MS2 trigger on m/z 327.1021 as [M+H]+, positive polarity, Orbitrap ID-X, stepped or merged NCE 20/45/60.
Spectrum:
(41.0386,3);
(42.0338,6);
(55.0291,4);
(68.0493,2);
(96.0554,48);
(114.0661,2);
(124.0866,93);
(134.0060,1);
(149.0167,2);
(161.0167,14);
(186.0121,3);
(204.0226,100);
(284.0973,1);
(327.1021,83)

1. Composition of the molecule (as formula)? C15H14N6OS
2. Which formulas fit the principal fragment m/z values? 204.0226 C9H6N3OS+, 124.0866 C6H10N3+, 96.0554 C4H6N3+
3. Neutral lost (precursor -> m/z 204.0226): C6H9N3
4. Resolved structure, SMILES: CCn1nc(C)c(Cn2cnc3c(sc4ncccc43)c2=O)n1
